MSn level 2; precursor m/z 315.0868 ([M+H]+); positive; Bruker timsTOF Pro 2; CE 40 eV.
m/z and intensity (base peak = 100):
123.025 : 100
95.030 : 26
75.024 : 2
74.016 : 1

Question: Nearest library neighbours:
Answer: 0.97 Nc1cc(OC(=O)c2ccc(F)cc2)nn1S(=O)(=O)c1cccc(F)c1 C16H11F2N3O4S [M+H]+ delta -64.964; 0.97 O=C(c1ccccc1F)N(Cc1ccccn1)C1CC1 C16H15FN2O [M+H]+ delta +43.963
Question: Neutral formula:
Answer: C13H10F4N4O
Question: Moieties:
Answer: amide, benzene ring, trifluoromethyl, aryl fluoride
Question: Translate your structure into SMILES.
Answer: O=C(c1ccc(F)cc1)N1CCn2c(nnc2C(F)(F)F)C1
